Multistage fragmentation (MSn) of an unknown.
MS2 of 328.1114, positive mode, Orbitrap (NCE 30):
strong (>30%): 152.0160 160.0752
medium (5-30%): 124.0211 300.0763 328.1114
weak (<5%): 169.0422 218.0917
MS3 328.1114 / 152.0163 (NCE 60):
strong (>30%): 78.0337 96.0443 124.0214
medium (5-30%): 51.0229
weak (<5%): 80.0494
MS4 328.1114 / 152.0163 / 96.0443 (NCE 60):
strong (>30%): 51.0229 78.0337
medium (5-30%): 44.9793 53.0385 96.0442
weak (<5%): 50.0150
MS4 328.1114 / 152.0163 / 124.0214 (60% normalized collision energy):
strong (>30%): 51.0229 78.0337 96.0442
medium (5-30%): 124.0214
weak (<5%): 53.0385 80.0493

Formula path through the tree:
C17H18N3O2S+, minus C10H12N2O gives C7H6NOS+, minus C2S gives C5H6NO+
C17H18N3O2S+, minus C10H12N2O gives C7H6NOS+, minus CO gives C6H6NS+
- How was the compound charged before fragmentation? [M+H]+
- Molecular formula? C17H17N3O2S
- Structural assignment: O=C(CSc1ccccn1)NCc1ccc2c(c1)CCC(=O)N2
- What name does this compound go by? N-[(2-oxo-1,2,3,4-tetrahydroquinolin-6-yl)methyl]-2-(pyridin-2-ylsulfanyl)acetamide
